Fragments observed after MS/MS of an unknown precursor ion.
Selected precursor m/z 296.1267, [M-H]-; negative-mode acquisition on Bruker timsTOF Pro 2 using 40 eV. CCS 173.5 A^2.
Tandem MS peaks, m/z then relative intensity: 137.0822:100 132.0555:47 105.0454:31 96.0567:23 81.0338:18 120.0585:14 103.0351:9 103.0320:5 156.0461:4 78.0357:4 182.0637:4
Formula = C14H15N7O
Smiles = O=C(Nc1cnn2ccccc12)NC1CCc2ncnn2C1
